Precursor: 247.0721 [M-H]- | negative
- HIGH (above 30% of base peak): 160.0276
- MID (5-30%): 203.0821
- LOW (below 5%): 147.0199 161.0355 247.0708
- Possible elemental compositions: C10H14F2N2OS (-0.5 ppm), C12H12N2O4 (-1.3 ppm), C7H13ClN6O2 (+2.1 ppm), C7H12F4N2O3 (+3.9 ppm), C13H13FN2S (+4.1 ppm); 8 CHNOPSFCl formulas within 5 ppm
- Best-fit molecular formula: C12H12N2O4
- Fragment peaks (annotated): 203.0821 C11H11N2O2-, 160.0276 C8H4N2O2-
- Best-matching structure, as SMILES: CC(C)C(C(=O)O)N1C(=O)c2ccncc2C1=O
- Which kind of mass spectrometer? Orbitrap ID-X
- CE: NCE 15
